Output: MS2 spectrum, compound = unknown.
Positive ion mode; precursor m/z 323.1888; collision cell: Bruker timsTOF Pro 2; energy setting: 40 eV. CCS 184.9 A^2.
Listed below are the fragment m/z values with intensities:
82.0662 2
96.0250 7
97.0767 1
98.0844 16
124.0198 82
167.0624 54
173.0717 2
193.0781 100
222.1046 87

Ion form [M+H]+; neutral M computed as 323.1888 - 1.0073 = 322.1815.
Mass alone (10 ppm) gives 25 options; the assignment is C16H23FN4O2, error +3.2 ppm, RDBE 7.
How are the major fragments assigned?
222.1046 C11H13FN3O+, loss of C5H11NO
193.0781 C10H10FN2O+, loss of C6H14N2O
167.0624 C8H8FN2O+, loss of C8H16N2O
124.0198 C6H3FNO+, loss of C10H21N3O
98.0844 C5H10N2+, loss of C11H14FN2O2
96.0250 C5H3FN+, loss of C11H21N3O2
Structure: CCC(C)NC(=O)CN1CCN(C(=O)c2ccncc2F)CC1 (C16H23FN4O2).
